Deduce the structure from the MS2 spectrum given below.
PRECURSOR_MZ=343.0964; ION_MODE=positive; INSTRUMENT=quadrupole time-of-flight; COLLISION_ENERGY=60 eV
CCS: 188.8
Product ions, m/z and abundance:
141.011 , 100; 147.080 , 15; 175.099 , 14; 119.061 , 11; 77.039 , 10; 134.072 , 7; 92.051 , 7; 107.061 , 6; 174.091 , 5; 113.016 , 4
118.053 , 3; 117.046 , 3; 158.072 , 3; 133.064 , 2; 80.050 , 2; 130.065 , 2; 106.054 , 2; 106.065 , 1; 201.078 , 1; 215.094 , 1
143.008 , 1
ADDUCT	[M+H]+
NEUTRAL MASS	342.0884
FORMULA	C17H15ClN4O2
RDBE	12
GROUPS	amide; phenol; benzene ring; aryl chloride
SMILES	Cc1nc(-c2cccc(NC(=O)Cc3ccc(O)cc3Cl)c2)n[nH]1
